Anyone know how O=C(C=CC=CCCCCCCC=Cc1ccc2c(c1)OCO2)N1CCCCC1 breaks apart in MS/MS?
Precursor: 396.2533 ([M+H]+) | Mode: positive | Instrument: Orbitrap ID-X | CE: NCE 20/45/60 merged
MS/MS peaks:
big peaks [>30%] | 135.044 [C8H7O2+] 396.253 [C25H34NO3+]
mid-size peaks [5-30%] | 69.070 [C5H9+] 86.096 [C5H12N+] 98.096 [C6H12N+] 103.054 [C8H7+] 112.075 [C6H10NO+] 131.049 [C9H7O+]
small peaks [<5%] | 53.038 [C4H5+] 67.054 [C5H7+] 79.054 [C6H7+] 81.033 [C5H5O+] 84.080 [C5H10N+] 161.059 [C10H9O2+] 283.169 [C19H23O2+]
